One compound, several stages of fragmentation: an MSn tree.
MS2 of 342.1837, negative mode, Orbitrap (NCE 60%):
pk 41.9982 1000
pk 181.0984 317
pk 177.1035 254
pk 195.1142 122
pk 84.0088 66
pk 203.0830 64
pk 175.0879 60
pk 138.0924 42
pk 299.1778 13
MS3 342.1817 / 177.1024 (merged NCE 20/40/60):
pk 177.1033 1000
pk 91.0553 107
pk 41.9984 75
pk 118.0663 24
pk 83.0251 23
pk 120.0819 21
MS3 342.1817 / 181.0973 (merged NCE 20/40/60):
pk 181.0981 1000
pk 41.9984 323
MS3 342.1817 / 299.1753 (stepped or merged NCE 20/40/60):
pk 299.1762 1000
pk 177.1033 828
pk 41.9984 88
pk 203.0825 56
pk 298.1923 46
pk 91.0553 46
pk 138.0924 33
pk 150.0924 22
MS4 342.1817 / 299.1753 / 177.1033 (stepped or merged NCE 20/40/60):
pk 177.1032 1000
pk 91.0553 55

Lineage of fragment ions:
C19H24N3O3-, minus C9H11NO2 gives C10H13N2O-
C19H24N3O3-, minus C10H11NO gives C9H13N2O2-
C19H24N3O3-, minus CHNO gives C18H23N2O2-, minus C8H10O gives C10H13N2O-
1. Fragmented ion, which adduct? [M-H]-
2. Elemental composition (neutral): C19H25N3O3
3. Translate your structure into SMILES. N(Cc1ccc(C)cc1)C(=O)CN1C(=O)NC2(CCCCC2C)C1=O
